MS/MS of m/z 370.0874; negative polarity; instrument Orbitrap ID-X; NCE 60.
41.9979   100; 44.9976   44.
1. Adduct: [M+HCOO]-
2. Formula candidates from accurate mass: C17H12F5N (+0.6 ppm), C14H16FN3O3S (-1.4 ppm), C7H19ClF2N5O3P (+3.0 ppm); 34 CHNOPSFCl formulas within 5 ppm
3. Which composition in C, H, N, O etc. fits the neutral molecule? C14H16FN3O3S
4. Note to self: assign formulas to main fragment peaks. 41.9979 CNO-
5. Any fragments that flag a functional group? 41.9979 = cyanate
6. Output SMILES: CCOCCSc1nnc(CNC(=O)c2ccc(F)cc2)o1
